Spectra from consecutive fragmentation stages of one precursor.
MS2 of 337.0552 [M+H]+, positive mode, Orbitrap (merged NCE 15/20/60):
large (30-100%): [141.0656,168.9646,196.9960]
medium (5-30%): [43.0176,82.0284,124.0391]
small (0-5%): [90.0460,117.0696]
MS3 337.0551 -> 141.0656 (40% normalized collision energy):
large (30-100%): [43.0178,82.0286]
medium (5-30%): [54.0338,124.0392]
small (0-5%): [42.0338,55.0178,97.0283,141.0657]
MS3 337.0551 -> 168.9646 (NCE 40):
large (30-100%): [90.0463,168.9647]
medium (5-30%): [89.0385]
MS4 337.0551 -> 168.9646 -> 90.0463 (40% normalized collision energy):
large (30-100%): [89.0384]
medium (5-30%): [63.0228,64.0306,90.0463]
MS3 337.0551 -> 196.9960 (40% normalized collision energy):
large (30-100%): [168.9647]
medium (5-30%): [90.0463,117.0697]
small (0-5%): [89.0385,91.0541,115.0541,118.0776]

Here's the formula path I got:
C15H18BrN2O2+ -(C9H9Br)-> C6H9N2O2+
C15H18BrN2O2+ -(C6H8N2O2)-> C9H10Br+
1. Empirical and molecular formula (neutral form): C15H17BrN2O2
2. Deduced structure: c1(C(C)(C)NC(=O)c2c(C)noc2C)ccccc1Br
